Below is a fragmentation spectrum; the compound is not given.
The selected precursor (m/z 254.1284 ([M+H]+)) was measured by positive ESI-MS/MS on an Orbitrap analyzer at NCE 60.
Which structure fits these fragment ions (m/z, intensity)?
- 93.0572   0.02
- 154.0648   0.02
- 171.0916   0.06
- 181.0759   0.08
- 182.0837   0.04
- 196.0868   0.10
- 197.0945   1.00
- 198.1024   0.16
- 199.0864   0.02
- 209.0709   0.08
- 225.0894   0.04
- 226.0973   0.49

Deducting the [M+H]+ adduct from the precursor gives 254.1284 - 1.0073 = 253.1211 Da.
There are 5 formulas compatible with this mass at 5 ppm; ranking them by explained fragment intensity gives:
C15H15N3O -1.5 ppm, 100%
C8H12FN9 +4.6 ppm, 70%
C10H15F4N3 +3.6 ppm, 61%
Peak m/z 226.0973 is consistent with C13H12N3O+, a subformula of C15H15N3O but not of C8H12FN9.
Assigned: C15H15N3O; ppm error -1.5; rings + double bonds 10.
Interpreting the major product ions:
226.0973 C13H12N3O+, loss of ethylene (C2H4)
225.0894 C13H11N3O+, loss of C2H5
209.0709 C13H9N2O+, loss of C2H7N
198.1024 C12H12N3+, loss of C3H4O
197.0945 C12H11N3+, loss of C3H5O
196.0868 C12H10N3+, loss of C3H6O
182.0837 C12H10N2+, loss of C3H6NO
181.0759 C12H9N2+, loss of C3H7NO
Here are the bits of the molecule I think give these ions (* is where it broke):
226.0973 *Oc1ccc2nc3cc(N)ccc3c(N)c2c1
225.0894 *Oc1ccc2nc3cc(N)ccc3c(N)c2c1
So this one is Ethacridine, C15H15N3O, with SMILES CCOc1ccc2nc3cc(N)ccc3c(N)c2c1.
Which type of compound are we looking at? Quinolines and derivatives / Benzoquinolines
